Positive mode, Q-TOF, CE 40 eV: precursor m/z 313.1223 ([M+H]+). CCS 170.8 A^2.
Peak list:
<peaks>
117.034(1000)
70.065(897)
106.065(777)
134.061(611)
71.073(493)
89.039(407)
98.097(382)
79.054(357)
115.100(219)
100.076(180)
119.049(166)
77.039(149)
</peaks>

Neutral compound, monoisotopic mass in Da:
312.1144
Formula, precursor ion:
C14H21N2O4S+
Assign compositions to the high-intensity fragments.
134.061 C8H8NO+; 117.034 C8H5O+; 106.065 C7H8N+; 98.097 C6H12N+; 89.039 C7H5+; 79.054 C6H7+; 71.073 C4H9N+; 70.065 C4H8N+
Neutral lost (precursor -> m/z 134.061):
C6H13NO3S
Which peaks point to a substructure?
77.039 = phenyl
Identify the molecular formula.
C14H20N2O4S
What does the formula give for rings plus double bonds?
6
Detected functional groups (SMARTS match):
amide; sulfonamide; benzene ring; morpholine
Putative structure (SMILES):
Cc1ccc(S(=O)(=O)N2CC(C)OC(C)C2)cc1C(N)=O
